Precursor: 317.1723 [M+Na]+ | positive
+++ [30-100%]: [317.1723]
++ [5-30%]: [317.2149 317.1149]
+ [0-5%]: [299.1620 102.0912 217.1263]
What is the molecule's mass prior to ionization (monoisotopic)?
294.1831
Composition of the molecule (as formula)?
C17H26O4
Major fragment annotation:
299.1620 C17H24NaO3+
Which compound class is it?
Organic oxygen compounds > Organooxygen compounds > Carbonyl compounds
SMILES:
CCC(C)C=C(C)C=CC(=O)C1CCC(O)C(C)(O)C1=O
Which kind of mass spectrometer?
Orbitrap ID-X
Which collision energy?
20% (normalized)
